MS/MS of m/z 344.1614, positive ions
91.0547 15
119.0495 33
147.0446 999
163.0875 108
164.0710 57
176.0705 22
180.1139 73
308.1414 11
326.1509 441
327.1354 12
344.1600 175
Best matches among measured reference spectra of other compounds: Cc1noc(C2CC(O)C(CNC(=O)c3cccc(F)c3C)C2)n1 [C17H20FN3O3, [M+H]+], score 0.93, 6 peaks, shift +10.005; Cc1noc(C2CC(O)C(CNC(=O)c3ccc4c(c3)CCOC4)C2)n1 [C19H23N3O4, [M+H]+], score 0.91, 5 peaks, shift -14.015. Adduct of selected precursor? [M+H]+. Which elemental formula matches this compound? C18H21N3O4. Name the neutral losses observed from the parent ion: H2O (water) to 326.1509. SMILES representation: Cc1noc(C2CC(O)C(CNC(=O)c3ccc4c(c3)COC4)C2)n1. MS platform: Bruker timsTOF Pro 2. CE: 20 eV. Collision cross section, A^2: 188.9.
